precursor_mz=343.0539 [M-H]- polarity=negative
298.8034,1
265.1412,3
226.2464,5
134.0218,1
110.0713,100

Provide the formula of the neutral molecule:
C14H15Cl2FN4O
Precursor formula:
C14H14Cl2FN4O-
Key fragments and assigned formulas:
110.0713 C5H8N3-
Please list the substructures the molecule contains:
urea, benzene ring, pyrazole, aryl fluoride, aryl chloride
Molecular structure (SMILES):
CC(NC(=O)N(C)Cc1cc[nH]n1)c1cc(F)c(Cl)cc1Cl
MS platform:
Bruker timsTOF Pro 2
Collision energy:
60 eV
Collision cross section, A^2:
184.7
